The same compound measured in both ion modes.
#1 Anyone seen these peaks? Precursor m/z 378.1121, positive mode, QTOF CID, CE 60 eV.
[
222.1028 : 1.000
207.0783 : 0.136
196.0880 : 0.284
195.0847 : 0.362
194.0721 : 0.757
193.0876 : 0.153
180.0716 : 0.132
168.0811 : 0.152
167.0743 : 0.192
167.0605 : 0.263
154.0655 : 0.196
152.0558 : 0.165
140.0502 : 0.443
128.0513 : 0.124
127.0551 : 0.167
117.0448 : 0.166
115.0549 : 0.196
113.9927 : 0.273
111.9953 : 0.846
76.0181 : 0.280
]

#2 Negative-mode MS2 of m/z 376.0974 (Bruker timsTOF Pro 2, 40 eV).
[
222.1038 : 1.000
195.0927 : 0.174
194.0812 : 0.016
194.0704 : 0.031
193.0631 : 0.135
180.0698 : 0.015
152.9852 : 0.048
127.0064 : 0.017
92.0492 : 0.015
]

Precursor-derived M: 377.1048 from 378.1121 as [M+H]+; 377.1047 from 376.0974 as [M-H]-.
FORMULA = C20H16ClN5O
FRAGMENTS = from the [M-H]- precursor, 222.1038 C14H12N3-, 194.0704 C12H8N3-, 152.9852 C6H2ClN2O-
SMILES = CCn1ncc2c(C(=O)Nc3ccc(Cl)cn3)cc(-c3ccccc3)nc21
NAME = N-(5-chloropyridin-2-yl)-1-ethyl-6-phenyl-1H-pyrazolo[3,4-b]pyridine-4-carboxamide
